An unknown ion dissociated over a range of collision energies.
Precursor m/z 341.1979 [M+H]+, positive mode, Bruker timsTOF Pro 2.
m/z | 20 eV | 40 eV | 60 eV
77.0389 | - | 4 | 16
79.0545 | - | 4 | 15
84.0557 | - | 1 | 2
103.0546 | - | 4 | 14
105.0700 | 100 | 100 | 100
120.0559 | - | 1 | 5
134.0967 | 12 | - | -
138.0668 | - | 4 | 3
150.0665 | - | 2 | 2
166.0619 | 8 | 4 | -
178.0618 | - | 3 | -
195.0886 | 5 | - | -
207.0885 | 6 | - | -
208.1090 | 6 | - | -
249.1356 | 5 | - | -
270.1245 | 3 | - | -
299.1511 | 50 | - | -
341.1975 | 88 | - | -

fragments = 299.1511 C16H19N4O2+, 134.0967 C9H12N+, 105.0700 C8H9+, 103.0546 C8H7+, 79.0545 C6H7+, 77.0389 C6H5+
formula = C19H24N4O2
smiles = Cc1ccc(CN2CC(C(=O)Nc3ccnn3C(C)C)CC2=O)cc1
